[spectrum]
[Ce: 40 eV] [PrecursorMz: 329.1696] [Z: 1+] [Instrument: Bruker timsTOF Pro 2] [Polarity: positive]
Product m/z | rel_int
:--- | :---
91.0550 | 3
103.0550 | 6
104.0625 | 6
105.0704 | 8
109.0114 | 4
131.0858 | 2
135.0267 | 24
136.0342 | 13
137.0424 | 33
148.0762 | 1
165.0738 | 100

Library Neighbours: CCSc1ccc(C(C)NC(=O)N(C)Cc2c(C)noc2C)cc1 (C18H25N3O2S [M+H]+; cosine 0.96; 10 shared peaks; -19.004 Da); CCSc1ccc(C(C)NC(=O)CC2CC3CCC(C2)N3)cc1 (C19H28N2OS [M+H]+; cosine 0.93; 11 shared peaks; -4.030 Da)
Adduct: [M+H]+
Formula: C19H24N2OS
Precursor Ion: C19H25N2OS+
Fragments: 165.0738 C10H13S+; 137.0424 C8H9S+; 136.0342 C8H8S+; 135.0267 C8H7S+; 109.0114 C6H5S+; 105.0704 C8H9+; 104.0625 C8H8+; 103.0550 C8H7+
Smiles: CCSc1ccc(C(C)NC(=O)C(CN)c2ccccc2)cc1
